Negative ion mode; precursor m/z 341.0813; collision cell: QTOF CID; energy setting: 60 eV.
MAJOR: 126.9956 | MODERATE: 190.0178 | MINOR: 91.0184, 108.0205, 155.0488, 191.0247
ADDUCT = [M-H]-
NEUTRAL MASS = 342.0884
PRECURSOR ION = C17H14ClN4O2-
FRAGMENTS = 126.9956 C6H4ClO-; 108.0205 C4H2N3O-
FORMULA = C17H15ClN4O2
RDBE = 12
GROUPS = amide; benzene ring; pyridine; pyrazole; aryl chloride
SMILES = O=C(COc1ccc(Cl)cc1)Nc1ccn(Cc2ccncc2)n1
